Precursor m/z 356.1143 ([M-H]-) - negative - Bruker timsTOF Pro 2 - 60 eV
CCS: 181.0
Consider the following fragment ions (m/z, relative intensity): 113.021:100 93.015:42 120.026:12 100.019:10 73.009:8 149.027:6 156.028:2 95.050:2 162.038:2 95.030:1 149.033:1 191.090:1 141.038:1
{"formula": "C17H21F2NO3S", "smiles": "O=C(O)CCN(Cc1cccc(F)c1F)C(=O)CC1CCSCC1"}
